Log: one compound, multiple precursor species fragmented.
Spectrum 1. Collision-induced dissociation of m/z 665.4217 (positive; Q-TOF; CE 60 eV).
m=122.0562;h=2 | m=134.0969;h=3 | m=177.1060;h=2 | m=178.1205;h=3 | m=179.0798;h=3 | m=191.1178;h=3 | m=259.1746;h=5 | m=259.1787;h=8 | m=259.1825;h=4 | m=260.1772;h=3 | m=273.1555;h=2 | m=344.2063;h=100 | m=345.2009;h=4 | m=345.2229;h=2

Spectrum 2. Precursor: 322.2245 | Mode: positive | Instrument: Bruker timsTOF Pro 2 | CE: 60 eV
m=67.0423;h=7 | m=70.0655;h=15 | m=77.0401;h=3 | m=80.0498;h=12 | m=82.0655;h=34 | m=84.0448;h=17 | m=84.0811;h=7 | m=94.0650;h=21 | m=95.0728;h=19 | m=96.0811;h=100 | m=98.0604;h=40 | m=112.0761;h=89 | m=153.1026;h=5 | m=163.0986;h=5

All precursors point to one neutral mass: 321.2162 from 665.4217 as [2M+Na]+, 321.2172 from 322.2245 as [M+H]+.
{"formula": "C16H27N5O2", "fragments": "from the [M+H]+ precursor, 112.0761 C6H10NO+; 98.0604 C5H8NO+; 96.0811 C6H10N+; 94.0650 C6H8N+; 82.0655 C5H8N+", "smiles": "C1CC(O)(Cn2ccnn2)CN1CC(=O)NC1CCC(C)CC1"}
